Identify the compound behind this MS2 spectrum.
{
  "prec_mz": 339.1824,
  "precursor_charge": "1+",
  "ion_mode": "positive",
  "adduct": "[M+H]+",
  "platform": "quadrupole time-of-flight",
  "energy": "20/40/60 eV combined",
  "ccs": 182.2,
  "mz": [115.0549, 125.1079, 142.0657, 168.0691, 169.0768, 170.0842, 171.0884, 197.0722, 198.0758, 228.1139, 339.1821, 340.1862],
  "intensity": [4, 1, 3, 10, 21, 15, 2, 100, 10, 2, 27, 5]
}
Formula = C19H22N4O2
Smiles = c1cc(Nc2ccc(C(=O)N(C)CCN3CCCC3=O)cc2)ccn1
Name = N-methyl-N-[2-(2-oxopyrrolidin-1-yl)ethyl]-4-[(pyridin-4-yl)amino]benzamide
